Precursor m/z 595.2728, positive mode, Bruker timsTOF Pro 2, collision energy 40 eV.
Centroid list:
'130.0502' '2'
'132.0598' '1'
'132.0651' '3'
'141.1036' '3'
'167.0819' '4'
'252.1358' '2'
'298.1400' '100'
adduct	[2M+H]+
formula	C13H19N3O5
precursor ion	C26H39N6O10+
fragments	298.1400 C13H20N3O5+; 167.0819 C8H11N2O2+; 132.0651 C5H10NO3+
name	4-[(5-tert-butyl-1,2-oxazol-3-yl)carbamoyl]morpholine-2-carboxylic acid
smiles	c1c(NC(=O)N2CCOC(C(=O)O)C2)noc1C(C)(C)C
